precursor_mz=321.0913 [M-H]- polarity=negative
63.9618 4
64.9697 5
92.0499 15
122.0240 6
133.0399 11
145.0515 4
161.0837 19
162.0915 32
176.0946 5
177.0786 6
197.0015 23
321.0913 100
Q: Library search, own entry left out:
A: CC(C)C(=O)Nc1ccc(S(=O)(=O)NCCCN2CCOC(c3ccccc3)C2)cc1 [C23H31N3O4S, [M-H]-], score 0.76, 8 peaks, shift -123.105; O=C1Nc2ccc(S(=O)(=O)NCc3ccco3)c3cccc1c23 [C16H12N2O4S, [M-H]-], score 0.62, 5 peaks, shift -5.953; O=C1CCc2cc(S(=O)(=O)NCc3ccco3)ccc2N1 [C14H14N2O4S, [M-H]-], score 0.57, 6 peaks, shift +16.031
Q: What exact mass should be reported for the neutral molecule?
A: 322.0987
Q: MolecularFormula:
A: C15H18N2O4S
Q: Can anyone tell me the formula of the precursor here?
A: C15H17N2O4S-
Q: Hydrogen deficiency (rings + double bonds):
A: 8
Q: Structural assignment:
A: CCCC(=O)Nc1ccc(S(=O)(=O)NCc2ccco2)cc1
Q: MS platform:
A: Orbitrap ID-X
Q: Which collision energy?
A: NCE 20/45/60 merged
